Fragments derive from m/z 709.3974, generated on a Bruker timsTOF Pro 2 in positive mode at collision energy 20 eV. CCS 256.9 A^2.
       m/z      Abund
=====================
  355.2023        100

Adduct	[2M+H]+
Formula	C21H26N2O3
